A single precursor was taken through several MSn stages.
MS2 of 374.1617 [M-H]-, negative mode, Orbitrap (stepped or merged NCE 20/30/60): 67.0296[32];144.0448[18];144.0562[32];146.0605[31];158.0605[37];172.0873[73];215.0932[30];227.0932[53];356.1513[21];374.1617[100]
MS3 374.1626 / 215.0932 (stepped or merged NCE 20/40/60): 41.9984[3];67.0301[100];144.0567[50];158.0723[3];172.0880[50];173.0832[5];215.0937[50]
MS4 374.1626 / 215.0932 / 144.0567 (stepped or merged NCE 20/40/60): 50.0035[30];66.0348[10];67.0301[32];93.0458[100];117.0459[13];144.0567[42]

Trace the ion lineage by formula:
C21H20N5O2-, minus C10H9NO gives C11H11N4O-, minus C3H5NO gives C8H6N3-
Formula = C21H21N5O2
Smiles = C1(=O)Nc2ccccc2CC1CCC(=O)NCc1ccc(-n2ccnc2)nc1
